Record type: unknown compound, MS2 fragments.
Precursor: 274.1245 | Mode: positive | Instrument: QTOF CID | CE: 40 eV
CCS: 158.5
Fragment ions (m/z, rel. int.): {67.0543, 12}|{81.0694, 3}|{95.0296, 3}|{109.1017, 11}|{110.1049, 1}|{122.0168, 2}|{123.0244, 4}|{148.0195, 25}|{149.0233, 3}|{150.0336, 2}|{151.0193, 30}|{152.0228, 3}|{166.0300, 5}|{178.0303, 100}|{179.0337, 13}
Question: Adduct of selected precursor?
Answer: [M+H-H2O]+
Question: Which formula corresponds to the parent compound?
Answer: C16H18FNO3
Question: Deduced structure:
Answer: O=C1c2ccc(F)cc2C(=O)N1CC(O)CC1CCCC1
